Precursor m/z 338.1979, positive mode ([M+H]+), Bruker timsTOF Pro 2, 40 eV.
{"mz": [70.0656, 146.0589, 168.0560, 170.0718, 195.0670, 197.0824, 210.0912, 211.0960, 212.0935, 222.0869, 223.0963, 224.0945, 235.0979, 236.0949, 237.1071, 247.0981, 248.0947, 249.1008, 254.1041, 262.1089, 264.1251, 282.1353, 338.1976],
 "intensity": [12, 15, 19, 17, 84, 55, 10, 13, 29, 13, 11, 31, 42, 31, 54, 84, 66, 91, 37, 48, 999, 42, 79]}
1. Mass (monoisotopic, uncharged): 337.1903
2. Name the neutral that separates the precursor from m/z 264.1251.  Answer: C4H10O
3. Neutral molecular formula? C19H23N5O
4. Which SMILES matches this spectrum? CC(C)COC1CCN(c2ncnc3c2ncn3-c2ccccc2)C1
5. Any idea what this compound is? 6-[3-(2-methylpropoxy)pyrrolidin-1-yl]-9-phenyl-9H-purine
